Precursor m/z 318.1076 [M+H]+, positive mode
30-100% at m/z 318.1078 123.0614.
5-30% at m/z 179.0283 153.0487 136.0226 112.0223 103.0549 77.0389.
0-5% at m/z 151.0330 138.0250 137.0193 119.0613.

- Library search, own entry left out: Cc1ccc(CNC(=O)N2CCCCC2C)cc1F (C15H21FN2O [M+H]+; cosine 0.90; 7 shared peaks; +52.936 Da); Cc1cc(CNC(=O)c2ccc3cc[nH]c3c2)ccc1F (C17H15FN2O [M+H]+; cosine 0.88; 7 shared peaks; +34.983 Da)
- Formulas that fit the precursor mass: C16H16FN3OS (+1.6 ppm), C15H21ClFNOS (-4.2 ppm), C16H11N7O (-6.9 ppm), C12H22ClF2NO2S (-7.8 ppm), C13H20FN3OS2 (-9.0 ppm); 51 CHNOPSFCl formulas within 10 ppm
- From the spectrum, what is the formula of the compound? C16H16FN3OS
- Key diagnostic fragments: 77.0389 = phenyl
- Give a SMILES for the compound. c1(CNC(=O)c2cc3c(C)nn(C)c3s2)ccc(C)c(F)c1
- Instrument: Bruker timsTOF Pro 2
- Energy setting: stepped 20/40/60 eV
- Collision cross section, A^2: 184.3
